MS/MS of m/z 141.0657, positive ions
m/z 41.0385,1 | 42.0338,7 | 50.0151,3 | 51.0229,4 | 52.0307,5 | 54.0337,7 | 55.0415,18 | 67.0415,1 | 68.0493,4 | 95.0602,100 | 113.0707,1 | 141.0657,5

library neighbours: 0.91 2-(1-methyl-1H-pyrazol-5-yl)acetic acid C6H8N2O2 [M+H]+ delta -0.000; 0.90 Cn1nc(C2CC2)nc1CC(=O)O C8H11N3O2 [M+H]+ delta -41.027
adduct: [M+H]+
formula: C6H8N2O2
fragments: 95.0602 C5H7N2+
neutral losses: CH2O2 (formic acid (or H2O + CO)) to 95.0602
smiles: Cn1ccc(CC(=O)O)n1
name: (1-methyl-1H-pyrazol-3-yl)acetic acid
instrument: Orbitrap ID-X, MSn scans merged into one pseudo-MS2
collision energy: merged NCE 20/30/40/60
